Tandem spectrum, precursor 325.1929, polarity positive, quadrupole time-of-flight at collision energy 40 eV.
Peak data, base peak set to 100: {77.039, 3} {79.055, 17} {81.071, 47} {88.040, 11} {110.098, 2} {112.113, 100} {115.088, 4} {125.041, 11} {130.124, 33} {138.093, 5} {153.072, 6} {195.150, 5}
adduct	[M+H]+
formula	C17H25FN2O3
smiles	CC(COc1cccc(F)c1)NC(=O)N(C)CC1CCCC1O
